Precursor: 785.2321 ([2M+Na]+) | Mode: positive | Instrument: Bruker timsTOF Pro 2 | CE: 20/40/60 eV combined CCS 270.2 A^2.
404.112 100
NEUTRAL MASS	381.1212
FORMULA	C21H19NO6
